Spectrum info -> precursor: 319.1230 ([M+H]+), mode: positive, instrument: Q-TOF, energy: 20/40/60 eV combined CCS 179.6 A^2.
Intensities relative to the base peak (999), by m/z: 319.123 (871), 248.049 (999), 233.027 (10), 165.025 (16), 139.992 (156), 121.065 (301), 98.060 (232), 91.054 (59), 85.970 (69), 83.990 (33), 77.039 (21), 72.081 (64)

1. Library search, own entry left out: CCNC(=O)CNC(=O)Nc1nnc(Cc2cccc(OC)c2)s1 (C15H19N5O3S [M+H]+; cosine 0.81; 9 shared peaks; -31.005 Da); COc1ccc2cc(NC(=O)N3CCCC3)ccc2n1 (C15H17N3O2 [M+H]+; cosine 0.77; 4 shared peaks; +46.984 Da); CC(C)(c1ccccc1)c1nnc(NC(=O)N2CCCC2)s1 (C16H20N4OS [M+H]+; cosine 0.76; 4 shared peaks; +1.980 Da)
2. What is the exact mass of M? 318.1150
3. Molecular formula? C15H18N4O2S
4. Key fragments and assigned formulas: 248.049 C11H10N3O2S+; 139.992 C4H2N3OS+; 121.065 C8H9O+; 98.060 C5H8NO+; 91.054 C7H7+; 83.990 C3H2NS+; 72.081 C4H10N+
5. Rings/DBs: 9
6. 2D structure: COc1cccc(Cc2nnc(NC(=O)N3CCCC3)s2)c1
